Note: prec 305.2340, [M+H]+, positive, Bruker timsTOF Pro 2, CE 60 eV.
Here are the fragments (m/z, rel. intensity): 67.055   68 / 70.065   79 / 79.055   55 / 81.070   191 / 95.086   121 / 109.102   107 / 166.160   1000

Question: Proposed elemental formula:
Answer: C17H28N4O
Question: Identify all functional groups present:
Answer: amide; tertiary amine; piperidine; pyrazole
Question: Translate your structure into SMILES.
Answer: C12(CCCCC1)CCN(CC(=O)Nc1c(C)n[nH]c1C)CC2
